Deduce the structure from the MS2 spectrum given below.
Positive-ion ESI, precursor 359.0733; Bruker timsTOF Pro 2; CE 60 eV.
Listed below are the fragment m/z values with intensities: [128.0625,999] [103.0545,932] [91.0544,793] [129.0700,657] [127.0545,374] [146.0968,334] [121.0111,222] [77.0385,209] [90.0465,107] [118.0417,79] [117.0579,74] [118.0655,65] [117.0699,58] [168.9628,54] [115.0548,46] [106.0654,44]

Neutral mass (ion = [M+H]+): 359.0733 - 1.0073 = 358.0660 Da.
Mass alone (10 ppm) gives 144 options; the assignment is C17H15ClN4OS, error +1.4 ppm, RDBE 12.
MS2 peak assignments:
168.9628 C6H2ClN2S+, loss of C11H14N2O
146.0968 C10H12N+, loss of C7H4ClN3OS
121.0111 C7H5S+, loss of C10H11ClN4O
118.0655 C8H8N+, loss of C9H8ClN3OS
117.0579 C8H7N+, loss of C9H9ClN3OS
103.0545 C8H7+, loss of C9H9ClN4OS
91.0544 C7H7+, loss of C10H9ClN4OS; benzyl/tropylium
90.0465 C7H6+, loss of C10H10ClN4OS
77.0385 C6H5+, loss of C11H11ClN4OS; phenyl
Parts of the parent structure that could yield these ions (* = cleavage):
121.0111 *SC(*)c1ccccc1
91.0544 *C(*)c1ccccc1
90.0465 *C(*)c1ccccc1
77.0385 *c1ccccc1
Spectrum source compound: O=C(NC1CC1)C(Sc1nc2ncc(Cl)cc2[nH]1)c1ccccc1, C17H15ClN4OS.
